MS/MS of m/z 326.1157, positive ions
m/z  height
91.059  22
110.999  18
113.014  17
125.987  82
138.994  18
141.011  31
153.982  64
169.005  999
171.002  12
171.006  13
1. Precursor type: [M+H]+
2. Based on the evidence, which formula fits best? C16H20ClNO4
3. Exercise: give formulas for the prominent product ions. 169.005 C8H6ClO2+, 153.982 C7H3ClO2+, 141.011 C7H6ClO+, 125.987 C6H3ClO+
4. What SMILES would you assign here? COc1cccc(Cl)c1C(=O)NC1CC(O)C12CCOCC2
5. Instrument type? Bruker timsTOF Pro 2
6. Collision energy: 40 eV
7. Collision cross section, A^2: 246.1
